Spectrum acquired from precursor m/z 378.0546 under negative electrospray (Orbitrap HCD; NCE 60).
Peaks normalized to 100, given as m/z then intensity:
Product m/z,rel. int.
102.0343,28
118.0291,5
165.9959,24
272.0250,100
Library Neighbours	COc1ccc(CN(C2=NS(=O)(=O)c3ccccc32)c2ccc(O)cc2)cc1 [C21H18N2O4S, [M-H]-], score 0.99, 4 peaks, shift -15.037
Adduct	[M-H]-
Candidate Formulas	C10H17Cl2F2N5O4 (-1.8 ppm), C19H13N3O4S (-2.1 ppm), C10H15FN7O4PS (-2.4 ppm), C12H18N3O7PS (+4.1 ppm), C13H19Cl2N5O2S (-4.7 ppm); 79 CHNOPSFCl formulas within 5 ppm
Formula	C19H13N3O4S
Name	4-[(1,1-dioxido-1,2-benzisothiazol-3-yl)amino]phenyl nicotinate
Smiles	O=C(Oc1ccc(NC2=NS(=O)(=O)c3ccccc32)cc1)c1cccnc1
